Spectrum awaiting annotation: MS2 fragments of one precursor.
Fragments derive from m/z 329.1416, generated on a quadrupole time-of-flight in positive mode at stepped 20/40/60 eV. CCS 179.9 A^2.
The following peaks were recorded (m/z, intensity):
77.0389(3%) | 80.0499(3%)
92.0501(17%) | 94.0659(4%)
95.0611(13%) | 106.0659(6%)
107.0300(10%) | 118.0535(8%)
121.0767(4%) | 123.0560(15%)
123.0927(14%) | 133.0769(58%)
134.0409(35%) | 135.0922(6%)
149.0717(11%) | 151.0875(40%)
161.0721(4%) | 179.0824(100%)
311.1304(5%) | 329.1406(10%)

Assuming [M+H]+, subtracting the adduct gives 329.1416 - 1.0073 = 328.1343 Da for the neutral.
Mass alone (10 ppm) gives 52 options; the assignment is C17H17FN4O2, error +2.3 ppm, RDBE 11.
What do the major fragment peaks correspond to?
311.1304 C17H16FN4O+, loss of water (H2O)
179.0824 C9H11N2O2+, loss of C8H7FN2
135.0922 C8H11N2+, loss of C9H7FN2O2
134.0409 C8H5FN+, loss of C9H13N3O2
107.0300 C7H4F+, loss of C10H14N4O2
The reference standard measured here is N-[(5-cyano-2-fluorophenyl)methyl]-1-methyl-3-(oxolan-3-yl)-1H-pyrazole-4-carboxamide, C17H17FN4O2, Cn1cc(C(=O)NCc2cc(C#N)ccc2F)c(C2CCOC2)n1.
